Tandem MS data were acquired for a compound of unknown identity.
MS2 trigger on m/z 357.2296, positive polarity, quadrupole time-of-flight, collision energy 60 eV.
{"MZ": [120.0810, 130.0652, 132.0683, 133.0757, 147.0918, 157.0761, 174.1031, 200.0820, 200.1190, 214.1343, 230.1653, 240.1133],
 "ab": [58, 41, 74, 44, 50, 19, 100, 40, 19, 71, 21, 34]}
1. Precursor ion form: [M+H]+
2. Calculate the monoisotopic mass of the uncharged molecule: 356.2212
3. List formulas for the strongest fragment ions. 214.1343 C13H16N3+; 200.0820 C11H10N3O+; 174.1031 C10H12N3+
4. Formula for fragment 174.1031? C10H12N3+
5. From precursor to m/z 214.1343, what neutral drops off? C7H13NO2
6. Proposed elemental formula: C20H28N4O2
7. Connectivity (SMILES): Cc1cccc(-n2nc(C(C)(C)C)cc2NC(=O)NC2CCOCC2)c1
8. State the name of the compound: 3-[3-tert-butyl-1-(3-methylphenyl)-1H-pyrazol-5-yl]-1-(oxan-4-yl)urea
